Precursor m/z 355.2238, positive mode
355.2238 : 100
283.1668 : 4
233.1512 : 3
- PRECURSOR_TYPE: [M+H]+
- From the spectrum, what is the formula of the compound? C19H26N6O
- SMILES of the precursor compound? CCCn1cnc2c(NCc3ccccc3)nc(NC(CC)CO)nc21
- Name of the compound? Ca2+ channel agonist 1
- MS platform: Orbitrap ID-X
- Collision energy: NCE 20%
